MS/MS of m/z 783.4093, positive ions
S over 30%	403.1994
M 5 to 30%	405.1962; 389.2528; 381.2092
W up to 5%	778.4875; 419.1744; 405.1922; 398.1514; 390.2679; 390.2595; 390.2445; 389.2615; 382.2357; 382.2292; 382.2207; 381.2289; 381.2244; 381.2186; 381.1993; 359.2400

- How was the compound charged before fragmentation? [2M+Na]+
- what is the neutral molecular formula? C23H28N2O3
- Which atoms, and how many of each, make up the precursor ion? C46H56N4NaO6+
- Instrument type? Bruker timsTOF Pro 2
- Energy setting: 20 eV
- Collision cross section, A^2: 272.3
